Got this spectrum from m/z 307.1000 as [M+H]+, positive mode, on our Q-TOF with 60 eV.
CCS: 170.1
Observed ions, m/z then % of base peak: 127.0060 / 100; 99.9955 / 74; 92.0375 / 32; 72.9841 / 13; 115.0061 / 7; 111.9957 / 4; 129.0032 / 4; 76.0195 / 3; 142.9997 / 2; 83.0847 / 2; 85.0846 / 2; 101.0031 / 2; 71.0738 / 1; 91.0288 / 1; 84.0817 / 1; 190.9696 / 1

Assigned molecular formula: C11H19ClN4O2S. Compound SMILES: CC(C)C(C)(CN)NS(=O)(=O)c1cc(Cl)cnc1N. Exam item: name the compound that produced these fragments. 2-amino-N-(1-amino-2,3-dimethylbutan-2-yl)-5-chloropyridine-3-sulfonamide.
